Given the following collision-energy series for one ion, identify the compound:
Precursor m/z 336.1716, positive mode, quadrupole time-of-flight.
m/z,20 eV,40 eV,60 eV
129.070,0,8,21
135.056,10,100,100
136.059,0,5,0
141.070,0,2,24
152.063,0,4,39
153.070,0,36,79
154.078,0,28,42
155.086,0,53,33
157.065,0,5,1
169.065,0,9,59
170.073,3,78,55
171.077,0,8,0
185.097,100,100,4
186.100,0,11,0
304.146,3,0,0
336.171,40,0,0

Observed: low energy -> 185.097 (C13H13O+) base peak; high energy -> 135.056 (C7H7N2O+) base peak.
1. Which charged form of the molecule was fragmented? [M+H]+
2. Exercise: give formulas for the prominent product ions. 185.097 C13H13O+, 169.065 C12H9O+, 155.086 C12H11+, 154.078 C12H10+, 153.070 C12H9+, 152.063 C12H8+, 141.070 C11H9+, 135.056 C7H7N2O+
3. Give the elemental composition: C20H21N3O2
4. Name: N-[2-(2-methoxynaphthalen-1-yl)ethyl]-4H,5H,6H-pyrrolo[1,2-b]pyrazole-2-carboxamide
5. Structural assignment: COc1ccc2ccccc2c1CCNC(=O)c1cc2n(n1)CCC2
